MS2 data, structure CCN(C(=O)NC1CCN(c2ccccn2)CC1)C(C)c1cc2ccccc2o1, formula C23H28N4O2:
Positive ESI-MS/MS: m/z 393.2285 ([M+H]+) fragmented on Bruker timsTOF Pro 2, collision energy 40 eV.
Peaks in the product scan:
s [over 30%]: 145.0653 [C10H9O+]. m [5 to 30%]: 107.0610 [C6H7N2+] / 115.0548 [C9H7+] / 117.0705 [C9H9+] / 161.1077 [C10H13N2+] / 204.1137 [C11H14N3O+]. w [up to 5%]: 159.0924 [C10H11N2+].
CCS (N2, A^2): 190.9
